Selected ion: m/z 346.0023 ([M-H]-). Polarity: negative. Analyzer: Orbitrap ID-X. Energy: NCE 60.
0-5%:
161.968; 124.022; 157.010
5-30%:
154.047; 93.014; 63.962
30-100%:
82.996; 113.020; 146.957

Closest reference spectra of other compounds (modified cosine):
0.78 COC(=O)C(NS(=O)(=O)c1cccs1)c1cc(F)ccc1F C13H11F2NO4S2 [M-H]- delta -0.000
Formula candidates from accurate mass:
C10H7ClF5N3O3 (-0.1 ppm), C13H11F2NO4S2 (-0.5 ppm), C15H9NO7S (-1.1 ppm), C18H9Cl2F2N (+4.5 ppm), C7H9Cl2F2N7O3 (-4.7 ppm); 54 CHNOPSFCl formulas within 5 ppm
Which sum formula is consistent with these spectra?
C13H11F2NO4S2
Predicted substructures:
carboxylic acid; sulfonamide; benzene ring; thiophene; aryl fluoride
What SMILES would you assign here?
c1csc(C(=O)O)c1S(=O)(=O)NC(C)c1ccc(F)c(F)c1
